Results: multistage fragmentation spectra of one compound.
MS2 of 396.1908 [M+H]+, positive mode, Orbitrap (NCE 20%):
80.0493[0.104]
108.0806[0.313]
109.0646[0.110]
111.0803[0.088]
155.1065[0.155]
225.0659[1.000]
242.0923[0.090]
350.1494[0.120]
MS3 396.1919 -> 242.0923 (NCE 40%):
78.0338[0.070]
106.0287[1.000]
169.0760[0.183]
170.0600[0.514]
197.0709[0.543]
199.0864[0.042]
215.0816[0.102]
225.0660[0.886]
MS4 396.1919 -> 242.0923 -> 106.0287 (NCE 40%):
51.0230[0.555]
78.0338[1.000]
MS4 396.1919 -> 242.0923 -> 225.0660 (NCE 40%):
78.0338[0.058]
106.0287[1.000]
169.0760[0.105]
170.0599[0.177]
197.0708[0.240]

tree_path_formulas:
C22H26N3O4+ -(C9H14O2)-> C13H12N3O2+ -(C7H8N2O)-> C6H4NO+
C22H26N3O4+ -(C9H14O2)-> C13H12N3O2+ -(H3N)-> C13H9N2O2+
Formula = C22H25N3O4
Smiles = O(CC)C1CC(NC(=O)c2cccc(NC(=O)c3cccnc3)c2)C12CCCO2
